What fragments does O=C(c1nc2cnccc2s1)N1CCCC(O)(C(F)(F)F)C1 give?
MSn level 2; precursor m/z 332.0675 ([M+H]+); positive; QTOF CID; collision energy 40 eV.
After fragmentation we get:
major, over 30%: m/z 137.0177, 152.0694, 196.0593, 332.0694
moderate, 5 to 30%: m/z 112.0568, 115.0364, 132.0630, 135.0421, 168.0633, 212.0360
minor, up to 5%: m/z 85.0466, 95.0295, 103.0368, 105.0530, 109.0272, 110.0218, 116.0318, 124.0376, 136.0389, 154.0123
Ion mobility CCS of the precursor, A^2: 169.9
